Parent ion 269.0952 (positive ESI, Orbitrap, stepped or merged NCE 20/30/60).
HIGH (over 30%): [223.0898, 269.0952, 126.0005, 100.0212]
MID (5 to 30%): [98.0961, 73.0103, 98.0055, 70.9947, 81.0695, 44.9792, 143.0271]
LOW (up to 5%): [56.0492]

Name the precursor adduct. [M+H]+
Name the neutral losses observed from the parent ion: CH2O2 (formic acid (or H2O + CO)) to 223.0898
What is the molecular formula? C12H16N2O3S
Resolved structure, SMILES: Cc1ncsc1C(=O)NC1(C(=O)O)CCCCC1
